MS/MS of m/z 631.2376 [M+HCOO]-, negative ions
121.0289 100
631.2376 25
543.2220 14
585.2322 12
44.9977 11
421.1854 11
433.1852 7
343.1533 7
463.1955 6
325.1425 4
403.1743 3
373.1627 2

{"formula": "C31H38O11", "precursor_ion": "C32H39O13-", "fragments": "585.2322 C31H37O11-; 543.2220 C29H35O10-; 121.0289 C7H5O2-", "neutral_losses": "CH2O2 (formic acid from the adduct) to 585.2322", "class": "Prenol lipids / Diterpenoids", "smiles": "CC12C(=O)C(OC(C)=O)C3=C(C)C(O)CC(O)(C(OC(=O)c4ccccc4)C1C1(OC(C)=O)COC1CC2O)C3(C)C", "name": "Baccatin III", "reported_from": "Taxus cuspidata, Taxus baccata, Taxus wallichiana, Taxus brevifolia and 3 more", "instrument": "Orbitrap ID-X", "collision_energy": "NCE 15"}
